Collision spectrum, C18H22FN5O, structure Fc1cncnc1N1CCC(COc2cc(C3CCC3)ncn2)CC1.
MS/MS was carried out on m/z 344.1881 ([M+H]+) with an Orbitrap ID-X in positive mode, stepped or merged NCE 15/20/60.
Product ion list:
Big peaks [above 30% of base peak] at m/z 194.1088 [C10H13FN3+].
Mid-size peaks [5-30%] at m/z 69.0697 [C5H9+], 126.0461 [C5H5FN3+], 140.0618 [C6H7FN3+].
Small peaks [below 5%] at m/z 79.0541 [C6H7+], 81.0698 [C6H9+], 114.0461 [C4H5FN3+], 152.0618 [C7H7FN3+], 166.0775 [C8H9FN3+], 344.1885 [C18H23FN5O+].
